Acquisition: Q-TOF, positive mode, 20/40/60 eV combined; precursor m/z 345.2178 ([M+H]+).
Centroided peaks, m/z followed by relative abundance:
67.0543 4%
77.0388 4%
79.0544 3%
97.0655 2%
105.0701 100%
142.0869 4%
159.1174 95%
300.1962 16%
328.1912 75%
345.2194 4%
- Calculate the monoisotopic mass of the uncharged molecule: 344.2100
- Neutral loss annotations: H3N (ammonia) to 328.1912
- Marker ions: 77.0388 = phenyl
- What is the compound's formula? C20H28N2O3
- Groups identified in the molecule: amide, benzene ring
- Please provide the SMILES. NC(=O)C1(CNC(=O)C2(c3cccc(C)c3)CCCC2)CCOCC1
